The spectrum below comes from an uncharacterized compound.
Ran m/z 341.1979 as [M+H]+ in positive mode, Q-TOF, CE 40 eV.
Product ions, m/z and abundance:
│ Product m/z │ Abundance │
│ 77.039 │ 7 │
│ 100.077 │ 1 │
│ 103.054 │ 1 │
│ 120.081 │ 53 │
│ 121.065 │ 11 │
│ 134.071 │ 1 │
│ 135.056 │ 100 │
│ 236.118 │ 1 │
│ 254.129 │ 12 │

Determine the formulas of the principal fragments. 254.129 C15H16N3O+; 135.056 C7H7N2O+; 120.081 C8H10N+; 77.039 C6H5+
What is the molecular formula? C19H24N4O2
Structural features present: amide, tertiary amine, benzene ring, morpholine, pyrazole
Compound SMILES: O=C(Nc1ccc(CCN2CCOCC2)cc1)c1cc(C2CC2)[nH]n1
